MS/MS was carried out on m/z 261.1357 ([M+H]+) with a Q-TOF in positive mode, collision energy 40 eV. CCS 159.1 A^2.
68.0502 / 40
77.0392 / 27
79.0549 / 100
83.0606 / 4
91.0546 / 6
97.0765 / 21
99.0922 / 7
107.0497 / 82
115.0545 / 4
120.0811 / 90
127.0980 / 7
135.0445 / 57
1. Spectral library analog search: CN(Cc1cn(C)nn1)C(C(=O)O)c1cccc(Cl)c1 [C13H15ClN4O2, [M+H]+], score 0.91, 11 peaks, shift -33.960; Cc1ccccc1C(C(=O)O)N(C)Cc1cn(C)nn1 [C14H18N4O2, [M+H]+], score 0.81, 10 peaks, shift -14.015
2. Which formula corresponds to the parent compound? C13H16N4O2
3. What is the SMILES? CN(Cc1cn(C)nn1)C(C(=O)O)c1ccccc1
